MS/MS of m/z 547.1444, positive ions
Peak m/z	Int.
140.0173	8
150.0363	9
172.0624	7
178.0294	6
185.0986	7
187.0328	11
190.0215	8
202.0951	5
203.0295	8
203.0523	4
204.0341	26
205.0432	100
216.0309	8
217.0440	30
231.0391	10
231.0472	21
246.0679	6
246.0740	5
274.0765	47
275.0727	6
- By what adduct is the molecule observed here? [2M+H]+
- Neutral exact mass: 273.0684
- From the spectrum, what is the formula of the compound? C12H11N5OS
- Annotate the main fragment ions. 274.0765 C12H12N5OS+
- Does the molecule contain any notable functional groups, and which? thiophene, pyrimidine
- Best-matching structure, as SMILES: Cc1csc2[nH]c(C=Cc3cnnn3C)nc(=O)c12
- Compound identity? 5-methyl-2-[2-(1-methyl-1H-1,2,3-triazol-5-yl)ethenyl]-1H,4H-thieno[2,3-d]pyrimidin-4-one
- Which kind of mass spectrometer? Bruker timsTOF Pro 2
- Collision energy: 60 eV
- Collision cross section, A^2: 243.2
